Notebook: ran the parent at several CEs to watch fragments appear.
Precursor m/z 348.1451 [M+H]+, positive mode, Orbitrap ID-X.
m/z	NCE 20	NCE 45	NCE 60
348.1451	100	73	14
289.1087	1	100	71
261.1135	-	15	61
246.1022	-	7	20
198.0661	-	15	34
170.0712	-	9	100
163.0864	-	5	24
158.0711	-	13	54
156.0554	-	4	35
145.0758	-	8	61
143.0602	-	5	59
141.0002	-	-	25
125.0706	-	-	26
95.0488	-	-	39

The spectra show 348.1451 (C19H18N5O2+) as the strongest signal at low energy, with 170.0712 (C10H8N3+) taking its place at high energy.
fragments: 289.1087 C17H13N4O+, 261.1135 C16H13N4+, 246.1022 C16H12N3+, 198.0661 C11H8N3O+, 170.0712 C10H8N3+, 163.0864 C9H11N2O+, 158.0711 C9H8N3+, 156.0554 C9H6N3+
formula: C19H17N5O2
smiles: CNC(=O)c1cccc(N2CC(O)=C(c3nc4ccccc4[nH]3)C2=N)c1
name: 3-[3-(1H-benzimidazol-2-yl)-4-hydroxy-2-imino-2,5-dihydro-1H-pyrrol-1-yl]-N-methylbenzamide
